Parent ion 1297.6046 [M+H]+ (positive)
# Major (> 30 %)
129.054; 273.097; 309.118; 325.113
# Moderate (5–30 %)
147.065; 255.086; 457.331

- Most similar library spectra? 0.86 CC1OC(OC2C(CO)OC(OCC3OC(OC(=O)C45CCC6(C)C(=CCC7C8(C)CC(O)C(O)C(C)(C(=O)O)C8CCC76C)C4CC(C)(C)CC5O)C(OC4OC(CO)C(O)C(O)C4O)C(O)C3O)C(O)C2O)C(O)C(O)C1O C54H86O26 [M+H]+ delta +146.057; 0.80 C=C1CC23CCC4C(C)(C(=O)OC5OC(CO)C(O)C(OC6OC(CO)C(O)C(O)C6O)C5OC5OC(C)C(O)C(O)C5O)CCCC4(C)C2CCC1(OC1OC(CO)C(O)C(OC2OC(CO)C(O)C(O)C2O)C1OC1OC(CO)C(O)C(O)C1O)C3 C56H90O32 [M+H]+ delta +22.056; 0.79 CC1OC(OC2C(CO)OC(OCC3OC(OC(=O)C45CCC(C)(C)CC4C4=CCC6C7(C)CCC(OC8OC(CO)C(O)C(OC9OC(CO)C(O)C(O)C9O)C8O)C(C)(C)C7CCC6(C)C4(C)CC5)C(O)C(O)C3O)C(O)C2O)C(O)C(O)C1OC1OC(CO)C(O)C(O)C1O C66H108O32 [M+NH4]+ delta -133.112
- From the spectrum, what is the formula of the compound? C60H96O30
- Write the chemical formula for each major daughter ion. 325.113 C12H21O10+; 309.118 C12H21O9+; 273.097 C12H17O7+; 147.065 C6H11O4+; 129.054 C6H9O3+
- Calculate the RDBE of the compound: 13
- What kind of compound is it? Terpene glycosides
- What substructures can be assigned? carboxylic acid; ester; alcohol; glycoside
- Structure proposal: CC1OC(OC2C(CO)OC(OCC3OC(OC(=O)C45CCC(C)(C)CC4C4=CCC6C7(C)CC(O)C(OC8OC(CO)C(O)C(O)C8O)C(C)(C(=O)O)C7CCC6(C)C4(C)CC5)C(OC4OC(CO)C(O)C(O)C4O)C(O)C3O)C(O)C2O)C(O)C(O)C1O
- MS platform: Orbitrap ID-X
- Which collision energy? 15% (normalized)
